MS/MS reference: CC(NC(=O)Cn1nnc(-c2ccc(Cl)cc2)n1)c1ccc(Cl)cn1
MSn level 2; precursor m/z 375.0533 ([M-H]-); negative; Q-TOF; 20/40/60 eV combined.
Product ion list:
+++, 30-100%: 135.996 [C7H3ClN-]	151.007 [C7H4ClN2-]	181.018 [C8H6ClN2O-]	193.029 [C8H6ClN4-]
++, 5-30%: 102.034 [C7H4N-]	138.012 [C7H5ClN-]	179.013 [C7H4ClN4-]	375.053 [C16H13Cl2N6O-]
+, 0-5%: 145.040 [C8H5N2O-]	206.013 [C9H5ClN3O-]
